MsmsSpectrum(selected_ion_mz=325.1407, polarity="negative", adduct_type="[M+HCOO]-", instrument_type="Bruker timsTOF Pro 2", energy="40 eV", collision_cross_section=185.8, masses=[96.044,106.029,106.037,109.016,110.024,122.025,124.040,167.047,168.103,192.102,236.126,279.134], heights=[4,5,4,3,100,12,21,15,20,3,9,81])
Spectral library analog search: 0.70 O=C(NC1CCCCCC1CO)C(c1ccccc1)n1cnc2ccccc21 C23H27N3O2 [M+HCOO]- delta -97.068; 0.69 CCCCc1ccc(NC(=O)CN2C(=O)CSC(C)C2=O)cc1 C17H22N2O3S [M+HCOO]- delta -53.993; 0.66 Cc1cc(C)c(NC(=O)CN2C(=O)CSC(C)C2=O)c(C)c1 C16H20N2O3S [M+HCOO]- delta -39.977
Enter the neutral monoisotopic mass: 280.1423
What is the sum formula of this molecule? C14H20N2O4
IHD? 6
Detected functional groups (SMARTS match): amide; alcohol; furan
SMILES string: C(N)(=O)c1coc(C(=O)NCC2(O)CCCC2(C)C)c1
